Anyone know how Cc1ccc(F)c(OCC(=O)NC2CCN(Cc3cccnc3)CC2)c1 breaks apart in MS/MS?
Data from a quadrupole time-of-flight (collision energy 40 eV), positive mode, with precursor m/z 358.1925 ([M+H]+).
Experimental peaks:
<pre>
- 94.0657 / 1.00
- 82.0657 / 0.70
- 92.0500 / 0.56
- 175.1235 / 0.37
- 80.0499 / 0.04
- 139.0561 / 0.02
- 121.0767 / 0.02
- 132.0812 / 0.02
</pre>
